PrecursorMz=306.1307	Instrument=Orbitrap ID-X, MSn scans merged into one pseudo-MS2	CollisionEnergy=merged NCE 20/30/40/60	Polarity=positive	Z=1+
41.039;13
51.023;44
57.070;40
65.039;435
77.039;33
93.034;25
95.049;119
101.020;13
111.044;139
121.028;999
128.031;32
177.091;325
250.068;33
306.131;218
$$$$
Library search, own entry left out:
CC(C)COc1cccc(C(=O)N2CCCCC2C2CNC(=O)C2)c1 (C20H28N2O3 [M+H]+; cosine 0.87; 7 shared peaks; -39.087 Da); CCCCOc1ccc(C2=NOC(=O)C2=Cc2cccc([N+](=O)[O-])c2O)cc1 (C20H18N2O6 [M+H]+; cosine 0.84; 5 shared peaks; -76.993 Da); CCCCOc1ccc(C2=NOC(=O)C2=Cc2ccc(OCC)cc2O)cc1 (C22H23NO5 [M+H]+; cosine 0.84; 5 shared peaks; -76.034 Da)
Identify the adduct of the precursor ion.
[M+H]+
What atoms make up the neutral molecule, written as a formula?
C17H17F2NO2
Class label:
Anilides
What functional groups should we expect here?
amide, benzene ring, aryl fluoride
Connectivity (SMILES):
CCCCOc1ccc(C(=O)Nc2ccc(F)cc2F)cc1
